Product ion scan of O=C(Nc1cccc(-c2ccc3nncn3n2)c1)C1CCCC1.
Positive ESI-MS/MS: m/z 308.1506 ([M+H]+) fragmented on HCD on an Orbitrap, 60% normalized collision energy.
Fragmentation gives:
{"mz": 69.0695, "i": 100}
{"mz": 212.0931, "i": 19}
{"mz": 92.0491, "i": 15}
{"mz": 97.0644, "i": 12}
{"mz": 110.0596, "i": 8}
{"mz": 222.0775, "i": 8}
{"mz": 65.0382, "i": 5}
{"mz": 308.1508, "i": 4}
{"mz": 41.0384, "i": 3}
{"mz": 66.0335, "i": 3}
{"mz": 106.0647, "i": 3}
{"mz": 128.0617, "i": 3}
{"mz": 67.0538, "i": 2}
{"mz": 120.0440, "i": 2}
{"mz": 160.1118, "i": 2}
{"mz": 185.0819, "i": 2}
